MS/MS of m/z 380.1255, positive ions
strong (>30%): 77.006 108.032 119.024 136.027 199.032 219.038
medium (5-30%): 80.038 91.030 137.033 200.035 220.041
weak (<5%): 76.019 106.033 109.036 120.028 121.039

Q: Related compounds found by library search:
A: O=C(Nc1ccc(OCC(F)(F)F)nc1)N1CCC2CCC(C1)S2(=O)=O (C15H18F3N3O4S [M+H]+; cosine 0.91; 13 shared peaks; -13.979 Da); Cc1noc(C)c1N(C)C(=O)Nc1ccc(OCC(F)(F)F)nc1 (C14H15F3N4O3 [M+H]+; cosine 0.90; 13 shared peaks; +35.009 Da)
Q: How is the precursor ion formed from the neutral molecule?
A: [M+H]+
Q: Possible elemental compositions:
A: C19H22ClNO5 (-1.1 ppm), C15H20F3N3O3S (+1.3 ppm), C12H25Cl2F2N5S (+1.7 ppm), C14H19F2N3O7 (-2.3 ppm), C13H22FN5O3S2 (+9.0 ppm); 125 CHNOPSFCl formulas within 10 ppm
Q: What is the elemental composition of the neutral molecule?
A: C15H20F3N3O3S
Q: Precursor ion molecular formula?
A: C15H21F3N3O3S+
Q: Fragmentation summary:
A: 219.038 C8H6F3N2O2+; 121.039 C6H5N2O+; 119.024 C6H3N2O+; 108.032 C5H4N2O+; 77.006 C2H5OS+; 76.019 C5H2N+
Q: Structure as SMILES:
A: c1(NC(=O)N2CCS(=O)C(C)(C)CC2)ccc(OCC(F)(F)F)nc1
Q: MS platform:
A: Bruker timsTOF Pro 2
Q: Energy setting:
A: 60 eV
Q: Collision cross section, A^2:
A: 186.4
